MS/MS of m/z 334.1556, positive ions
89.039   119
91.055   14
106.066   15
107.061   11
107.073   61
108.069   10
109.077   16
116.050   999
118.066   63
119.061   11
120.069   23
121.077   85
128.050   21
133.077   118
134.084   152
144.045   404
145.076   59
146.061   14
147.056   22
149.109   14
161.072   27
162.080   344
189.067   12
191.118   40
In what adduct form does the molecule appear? [M+H]+. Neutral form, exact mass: 333.1477. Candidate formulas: C11H21FN7O2P (+1.5 ppm), C17H20FN3O3 (-1.6 ppm), C20H19N3O2 (+1.8 ppm), C15H20ClN7 (+4.4 ppm), C15H17F2N7 (-9.1 ppm); 47 CHNOPSFCl formulas within 10 ppm. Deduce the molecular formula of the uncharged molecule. C20H19N3O2. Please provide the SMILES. C1(=O)CCc2cc(NC(=O)c3cccc4cc[nH]c34)ccc2N1CC. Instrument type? Bruker timsTOF Pro 2. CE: 60 eV. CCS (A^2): 189.8.
